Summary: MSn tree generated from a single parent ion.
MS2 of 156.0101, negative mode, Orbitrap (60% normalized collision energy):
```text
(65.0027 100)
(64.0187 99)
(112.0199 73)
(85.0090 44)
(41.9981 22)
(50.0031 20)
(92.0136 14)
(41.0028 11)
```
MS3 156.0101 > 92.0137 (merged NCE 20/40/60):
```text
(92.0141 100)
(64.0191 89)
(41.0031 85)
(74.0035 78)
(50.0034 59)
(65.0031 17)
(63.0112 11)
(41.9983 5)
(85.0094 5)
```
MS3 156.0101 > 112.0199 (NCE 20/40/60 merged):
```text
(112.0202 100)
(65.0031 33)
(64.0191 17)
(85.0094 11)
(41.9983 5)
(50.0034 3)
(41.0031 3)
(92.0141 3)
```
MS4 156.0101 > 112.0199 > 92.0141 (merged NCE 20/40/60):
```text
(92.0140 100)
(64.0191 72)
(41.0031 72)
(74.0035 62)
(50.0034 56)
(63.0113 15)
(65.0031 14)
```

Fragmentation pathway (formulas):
C6H3FNO3- -(CHFO2)-> C5H2NO-
C6H3FNO3- -(CO2)-> C5H3FNO- -(FH)-> C5H2NO-
{"adduct": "[M-H]-", "formula": "C6H4FNO3", "name": "5-FLUORO-2-HYDROXYNICOTINIC ACID", "smiles": "O=c1[nH]cc(F)cc1C(=O)O"}
